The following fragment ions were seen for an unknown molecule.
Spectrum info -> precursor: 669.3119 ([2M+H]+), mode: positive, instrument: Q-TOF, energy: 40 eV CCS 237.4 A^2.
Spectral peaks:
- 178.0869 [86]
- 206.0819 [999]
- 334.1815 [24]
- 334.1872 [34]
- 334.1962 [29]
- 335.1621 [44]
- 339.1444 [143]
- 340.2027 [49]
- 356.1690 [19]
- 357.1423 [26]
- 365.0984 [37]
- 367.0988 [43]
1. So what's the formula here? C17H22N2O5
2. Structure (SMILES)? CN(CC(=O)N1CCCC(C(=O)O)C1)C(=O)Cc1ccc(O)cc1
